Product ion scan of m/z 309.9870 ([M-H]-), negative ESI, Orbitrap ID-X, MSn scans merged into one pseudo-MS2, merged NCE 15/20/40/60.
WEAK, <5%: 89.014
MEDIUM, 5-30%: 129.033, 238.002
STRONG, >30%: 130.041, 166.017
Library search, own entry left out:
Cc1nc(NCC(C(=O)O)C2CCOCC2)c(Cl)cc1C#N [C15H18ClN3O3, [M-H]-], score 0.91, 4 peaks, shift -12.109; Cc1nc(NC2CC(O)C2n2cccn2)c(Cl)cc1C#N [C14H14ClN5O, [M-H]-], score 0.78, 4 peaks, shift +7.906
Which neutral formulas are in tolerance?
C11H6ClN3O6 (-0.8 ppm), C10H12ClFNO3PS (-1.7 ppm), C7H4F3N5O4S (+2.1 ppm); 32 CHNOPSFCl formulas within 5 ppm
Deduce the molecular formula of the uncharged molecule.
C11H6ClN3O6
What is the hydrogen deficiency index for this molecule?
10
Molecule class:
Amino acids, peptides, and analogues
Moieties:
carboxylic acid, amide, nitrile, benzene ring, aryl chloride
Connectivity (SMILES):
N#Cc1cc(NC(=O)C(=O)O)c(Cl)c(NC(=O)C(=O)O)c1
Known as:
Lodoxamide
